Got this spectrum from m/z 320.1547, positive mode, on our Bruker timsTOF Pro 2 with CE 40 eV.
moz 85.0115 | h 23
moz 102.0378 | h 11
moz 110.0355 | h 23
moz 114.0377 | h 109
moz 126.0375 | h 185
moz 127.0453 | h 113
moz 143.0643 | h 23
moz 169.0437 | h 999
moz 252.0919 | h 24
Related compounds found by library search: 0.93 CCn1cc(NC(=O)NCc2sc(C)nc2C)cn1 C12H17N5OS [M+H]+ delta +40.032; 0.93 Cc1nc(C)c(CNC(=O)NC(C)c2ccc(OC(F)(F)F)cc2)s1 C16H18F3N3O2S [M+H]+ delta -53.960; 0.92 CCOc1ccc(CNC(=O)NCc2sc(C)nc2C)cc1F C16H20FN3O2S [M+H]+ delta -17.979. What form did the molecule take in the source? [M+H]+. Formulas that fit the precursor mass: C16H27Cl2NO (+1.4 ppm), C15H21N5OS (+2.3 ppm), C12H19F6N3 (-2.8 ppm); 32 CHNOPSFCl formulas within 10 ppm. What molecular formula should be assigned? C15H21N5OS. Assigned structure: Cc1nc(C)c(CNC(=O)Nc2cnn(C(C)C3CC3)c2)s1.
